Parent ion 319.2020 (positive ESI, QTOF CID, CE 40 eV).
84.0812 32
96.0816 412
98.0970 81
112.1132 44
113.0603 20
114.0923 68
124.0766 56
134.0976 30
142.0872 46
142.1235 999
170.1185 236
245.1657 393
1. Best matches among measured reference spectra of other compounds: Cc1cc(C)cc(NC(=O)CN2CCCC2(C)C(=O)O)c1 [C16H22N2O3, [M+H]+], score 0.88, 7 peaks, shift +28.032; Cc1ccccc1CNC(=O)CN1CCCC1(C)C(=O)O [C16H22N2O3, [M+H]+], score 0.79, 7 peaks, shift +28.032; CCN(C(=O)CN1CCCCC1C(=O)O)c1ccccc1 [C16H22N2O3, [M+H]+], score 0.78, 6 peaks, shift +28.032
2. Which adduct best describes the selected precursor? [M+H]+
3. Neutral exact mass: 318.1943
4. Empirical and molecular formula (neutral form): C18H26N2O3
5. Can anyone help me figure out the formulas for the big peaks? 245.1657 C15H21N2O+; 170.1185 C9H16NO2+; 142.1235 C8H16NO+; 142.0872 C7H12NO2+; 124.0766 C7H10NO+; 114.0923 C6H12NO+; 98.0970 C6H12N+; 96.0816 C6H10N+
6. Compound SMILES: CCOC(=O)C1(C)CCCN1CC(=O)Nc1cc(C)cc(C)c1
7. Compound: ethyl 1-{[(3,5-dimethylphenyl)carbamoyl]methyl}-2-methylpyrrolidine-2-carboxylate
